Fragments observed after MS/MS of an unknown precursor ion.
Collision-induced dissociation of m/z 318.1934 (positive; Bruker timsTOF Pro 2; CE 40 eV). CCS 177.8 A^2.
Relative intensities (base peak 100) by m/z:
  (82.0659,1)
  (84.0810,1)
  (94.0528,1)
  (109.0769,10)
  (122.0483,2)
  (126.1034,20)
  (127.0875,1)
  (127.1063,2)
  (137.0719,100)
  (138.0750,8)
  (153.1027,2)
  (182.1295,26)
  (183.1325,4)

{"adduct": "[M+H]+", "formula": "C16H23N5O2", "smiles": "CCc1nc(C2CCCN(C(=O)c3c[nH]c(C(C)C)n3)C2)no1"}
